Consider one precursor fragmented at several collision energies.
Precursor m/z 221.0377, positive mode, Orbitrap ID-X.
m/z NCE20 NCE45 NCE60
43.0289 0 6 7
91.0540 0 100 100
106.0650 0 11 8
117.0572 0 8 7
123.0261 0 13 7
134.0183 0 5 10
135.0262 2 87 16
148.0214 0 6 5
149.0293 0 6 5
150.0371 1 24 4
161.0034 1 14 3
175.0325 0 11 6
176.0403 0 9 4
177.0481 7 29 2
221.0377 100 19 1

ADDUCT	[M+H]+
FORMULA	C10H8N2O2S
SMILES	c1(C(=O)O)ccc(-c2csc(N)n2)cc1
